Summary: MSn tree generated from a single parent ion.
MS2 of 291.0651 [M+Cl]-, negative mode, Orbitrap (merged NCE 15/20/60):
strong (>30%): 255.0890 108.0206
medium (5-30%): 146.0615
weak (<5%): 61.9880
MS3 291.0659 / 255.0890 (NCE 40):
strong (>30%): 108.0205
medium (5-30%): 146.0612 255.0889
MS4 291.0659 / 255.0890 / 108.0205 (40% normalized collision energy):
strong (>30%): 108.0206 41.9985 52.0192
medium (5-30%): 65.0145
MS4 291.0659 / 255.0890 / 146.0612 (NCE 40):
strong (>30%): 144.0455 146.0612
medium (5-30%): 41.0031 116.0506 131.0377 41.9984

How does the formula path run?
C13H12ClN4O2-, minus ClH gives C13H11N4O2-, minus C9H9NO gives C4H2N3O-
C13H12ClN4O2-, minus ClH gives C13H11N4O2-, minus C4H3N3O gives C9H8NO-
Formula: C13H12N4O2
Smiles: O=C1CCc2cc(C(=O)Nc3ccn[nH]3)ccc2N1
